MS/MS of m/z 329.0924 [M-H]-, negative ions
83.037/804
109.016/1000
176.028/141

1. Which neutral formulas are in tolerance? C15H15ClN6O (+0.3 ppm), C11H20ClFN2O6 (+0.9 ppm), C9H16F2N4O7 (+2.9 ppm), C9H20Cl2N6O3 (+6.9 ppm), C10H15FN8O2S (-7.9 ppm); 76 CHNOPSFCl formulas within 10 ppm
2. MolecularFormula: C15H15ClN6O
3. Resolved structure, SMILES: Cc1nn(-c2ccc(Cl)cc2)c(C)c1CC(=O)Nc1nnc[nH]1
4. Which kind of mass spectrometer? Bruker timsTOF Pro 2
5. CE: 60 eV
6. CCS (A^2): 183.7
